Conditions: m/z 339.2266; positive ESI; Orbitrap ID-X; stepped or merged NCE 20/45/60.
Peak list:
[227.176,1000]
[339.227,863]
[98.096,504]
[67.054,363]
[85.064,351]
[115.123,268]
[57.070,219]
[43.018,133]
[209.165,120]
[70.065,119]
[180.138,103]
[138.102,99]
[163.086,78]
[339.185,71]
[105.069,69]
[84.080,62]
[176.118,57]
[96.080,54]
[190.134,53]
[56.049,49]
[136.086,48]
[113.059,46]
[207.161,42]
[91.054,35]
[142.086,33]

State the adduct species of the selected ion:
[M+H]+
Elemental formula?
C18H30N2O4
2D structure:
CC1(CNC(=O)C2CCCOC2)CCN(C(=O)C2CCCOC2)C1
